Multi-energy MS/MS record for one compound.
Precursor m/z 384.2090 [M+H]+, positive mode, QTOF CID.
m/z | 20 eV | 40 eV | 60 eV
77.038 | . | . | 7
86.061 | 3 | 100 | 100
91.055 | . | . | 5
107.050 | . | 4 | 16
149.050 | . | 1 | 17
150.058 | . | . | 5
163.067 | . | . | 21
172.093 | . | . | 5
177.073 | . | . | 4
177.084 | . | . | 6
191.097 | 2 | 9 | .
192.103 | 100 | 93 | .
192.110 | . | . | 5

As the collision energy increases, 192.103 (C11H14NO2+) gives way to 86.061 (C4H8NO+) as the dominant ion.
1. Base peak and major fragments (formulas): 192.103 C11H14NO2+, 163.067 C9H8FN2+, 149.050 C8H6FN2+, 107.050 C7H7O+, 86.061 C4H8NO+
2. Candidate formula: C22H26FN3O2
3. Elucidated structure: CCNC(=O)COc1ccc(CN2CCN(C3CC3)c3ccc(F)cc32)cc1
